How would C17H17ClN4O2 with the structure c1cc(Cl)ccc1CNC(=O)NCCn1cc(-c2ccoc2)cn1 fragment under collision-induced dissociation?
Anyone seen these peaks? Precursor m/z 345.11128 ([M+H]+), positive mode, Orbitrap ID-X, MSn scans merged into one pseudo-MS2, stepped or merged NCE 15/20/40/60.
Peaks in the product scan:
42.03383	13
44.04946	45
70.02863	24
79.04156	6
79.05412	7
80.04938	8
89.03846	4
105.05721	4
106.06502	13
107.06028	5
125.01511	63
132.06811	18
133.07593	9
135.05516	14
142.04171	7
161.07090	13
178.09746	71
204.07671	100
211.06329	13
345.11024	13
